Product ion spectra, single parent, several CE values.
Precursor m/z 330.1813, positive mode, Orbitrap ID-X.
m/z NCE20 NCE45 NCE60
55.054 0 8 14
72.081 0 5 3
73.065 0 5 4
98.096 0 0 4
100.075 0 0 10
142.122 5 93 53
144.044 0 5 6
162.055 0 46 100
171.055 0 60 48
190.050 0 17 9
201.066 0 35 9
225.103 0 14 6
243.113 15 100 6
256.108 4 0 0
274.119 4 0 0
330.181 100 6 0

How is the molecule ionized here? [M+H]+
Give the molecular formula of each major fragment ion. 243.113 C14H15N2O2+, 225.103 C14H13N2O+, 201.066 C11H9N2O2+, 171.055 C10H7N2O+, 142.122 C8H16NO+, 100.075 C5H10NO+, 55.054 C4H7+
Which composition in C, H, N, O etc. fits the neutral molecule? C18H23N3O3
SMILES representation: C(CCN1CCOCC1)CNC(=O)c1cc(=O)c2ccccc2[nH]1
